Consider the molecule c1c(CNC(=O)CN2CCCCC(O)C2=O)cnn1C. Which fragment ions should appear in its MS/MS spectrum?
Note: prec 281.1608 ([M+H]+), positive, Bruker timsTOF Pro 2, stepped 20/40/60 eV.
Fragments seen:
85.066 3
95.061 100
114.092 21
142.087 25
170.082 40
